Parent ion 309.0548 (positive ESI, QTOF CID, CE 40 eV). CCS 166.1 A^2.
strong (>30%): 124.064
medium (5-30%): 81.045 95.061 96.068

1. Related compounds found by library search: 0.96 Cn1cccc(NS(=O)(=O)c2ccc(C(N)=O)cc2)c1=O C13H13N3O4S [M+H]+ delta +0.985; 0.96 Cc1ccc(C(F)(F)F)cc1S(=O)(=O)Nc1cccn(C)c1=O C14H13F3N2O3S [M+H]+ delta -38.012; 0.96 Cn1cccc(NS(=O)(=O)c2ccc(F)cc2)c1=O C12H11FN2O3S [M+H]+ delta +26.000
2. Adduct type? [M+H]+
3. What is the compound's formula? C13H12N2O5S
4. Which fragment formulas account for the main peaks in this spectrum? 124.064 C6H8N2O+, 96.068 C5H8N2+, 95.061 C5H7N2+
5. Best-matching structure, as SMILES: O=S(=O)(Nc1cccn(C)c1=O)c1ccc(C(=O)O)cc1
